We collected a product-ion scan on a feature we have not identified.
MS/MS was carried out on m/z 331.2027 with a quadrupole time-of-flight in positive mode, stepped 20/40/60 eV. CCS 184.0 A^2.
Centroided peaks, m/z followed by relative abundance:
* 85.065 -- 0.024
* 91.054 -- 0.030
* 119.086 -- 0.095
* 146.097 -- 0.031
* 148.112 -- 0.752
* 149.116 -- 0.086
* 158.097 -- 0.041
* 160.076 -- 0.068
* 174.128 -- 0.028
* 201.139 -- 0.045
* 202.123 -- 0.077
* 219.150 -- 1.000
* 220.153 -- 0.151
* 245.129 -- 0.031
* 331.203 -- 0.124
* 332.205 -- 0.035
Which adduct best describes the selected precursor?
[M+H]+
Molecular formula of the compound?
C19H26N2O3
Structure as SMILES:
C1CC(NC(=O)C2(O)CCCC2)C(=O)N1c1c(C)cc(C)cc1C
